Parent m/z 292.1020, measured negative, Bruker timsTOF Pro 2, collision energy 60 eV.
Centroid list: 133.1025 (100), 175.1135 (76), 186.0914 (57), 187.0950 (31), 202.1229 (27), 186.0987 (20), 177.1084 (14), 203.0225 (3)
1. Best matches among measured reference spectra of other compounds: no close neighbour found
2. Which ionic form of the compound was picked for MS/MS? [M-H]-
3. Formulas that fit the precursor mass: C15H19NO3S (+2.4 ppm), C8H19F3N3O3P (-8.0 ppm), C7H18ClF2N5O3 (+9.1 ppm), C10H17F2N5OS (-9.9 ppm); 25 CHNOPSFCl formulas within 10 ppm
4. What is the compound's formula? C15H19NO3S
5. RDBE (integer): 7
6. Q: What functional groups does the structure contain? carboxylic acid; amide; thioether; benzene ring
7. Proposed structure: c1cc(C(=O)N2CSCC2C(=O)O)ccc1C(C)(C)C
